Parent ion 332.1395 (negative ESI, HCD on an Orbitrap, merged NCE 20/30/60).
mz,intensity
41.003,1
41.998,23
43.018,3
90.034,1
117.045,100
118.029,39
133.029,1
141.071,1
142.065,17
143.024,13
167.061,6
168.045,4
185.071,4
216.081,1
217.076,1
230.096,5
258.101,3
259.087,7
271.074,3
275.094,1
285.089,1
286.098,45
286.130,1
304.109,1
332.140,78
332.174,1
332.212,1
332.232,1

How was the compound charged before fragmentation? [M-H]-
What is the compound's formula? C20H19N3O2
Detected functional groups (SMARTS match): amide; benzene ring; pyridine
Compound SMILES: CCOc1ccccc1C=NNC(=O)c1cc2ccccc2nc1C
